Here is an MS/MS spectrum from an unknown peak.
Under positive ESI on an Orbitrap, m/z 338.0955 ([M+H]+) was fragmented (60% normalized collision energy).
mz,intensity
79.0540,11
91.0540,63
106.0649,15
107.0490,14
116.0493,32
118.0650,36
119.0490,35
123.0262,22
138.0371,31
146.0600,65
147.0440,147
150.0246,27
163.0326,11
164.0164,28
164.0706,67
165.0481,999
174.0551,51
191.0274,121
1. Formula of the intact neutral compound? C18H15N3O2S
2. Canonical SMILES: Cc1ccc2nc(NC(=O)Cc3noc4ccc(C)cc34)sc2c1
